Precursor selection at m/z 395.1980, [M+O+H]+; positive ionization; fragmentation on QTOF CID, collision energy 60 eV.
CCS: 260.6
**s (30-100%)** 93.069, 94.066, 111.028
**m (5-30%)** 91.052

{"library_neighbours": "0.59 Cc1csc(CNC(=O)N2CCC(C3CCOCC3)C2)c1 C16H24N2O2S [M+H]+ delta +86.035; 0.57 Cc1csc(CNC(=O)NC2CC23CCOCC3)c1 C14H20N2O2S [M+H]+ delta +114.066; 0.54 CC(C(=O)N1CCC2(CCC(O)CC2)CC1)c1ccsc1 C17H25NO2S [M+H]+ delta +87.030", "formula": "C20H30N2O3S", "diagnostic_ions": "91.052 = benzyl/tropylium", "smiles": "O=C(CS(=O)(=O)CCCc1ccccc1)N1CCCC2CNCCCC21", "name": "1-{decahydro-1H-pyrido[3,2-c]azepin-1-yl}-2-(3-phenylpropanesulfonyl)ethan-1-one"}
